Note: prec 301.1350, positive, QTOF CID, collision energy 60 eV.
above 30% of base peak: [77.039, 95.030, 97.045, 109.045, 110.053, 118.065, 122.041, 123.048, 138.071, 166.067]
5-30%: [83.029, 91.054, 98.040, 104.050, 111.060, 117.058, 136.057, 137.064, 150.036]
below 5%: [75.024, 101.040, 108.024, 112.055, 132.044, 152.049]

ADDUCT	[M+H-H2O]+
NEUTRAL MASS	318.1380
PRECURSOR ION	C17H18FN2O2+
FRAGMENTS	166.067 C9H9FNO+, 138.071 C8H9FN+, 123.048 C7H6FN+, 122.041 C7H5FN+, 118.065 C8H8N+, 109.045 C7H6F+, 97.045 C6H6F+, 95.030 C6H4F+
DIAGNOSTIC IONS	109.045 = fluorobenzyl, 91.054 = benzyl/tropylium
FORMULA	C17H19FN2O3
RDBE	9
GROUPS	amide; alcohol; methoxy; aniline nitrogen; benzene ring; aryl fluoride
SMILES	COc1ccc(NC(=O)c2ccc(N(C)C)cc2F)cc1CO
